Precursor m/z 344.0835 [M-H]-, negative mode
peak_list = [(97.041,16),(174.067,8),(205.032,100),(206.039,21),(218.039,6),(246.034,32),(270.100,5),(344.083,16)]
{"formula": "C15H15N5O3S", "precursor_ion": "C15H14N5O3S-", "fragments": "246.034 C11H8N3O2S-; 218.039 C10H8N3OS-; 206.039 C9H8N3OS-; 205.032 C9H7N3OS-; 174.067 C9H8N3O-; 97.041 C4H5N2O-", "smiles": "Oc1ccc(-c2nnc(SCC(=O)Nc3cc(C)on3)n2C)cc1", "instrument": "Orbitrap ID-X", "collision_energy": "NCE 20"}
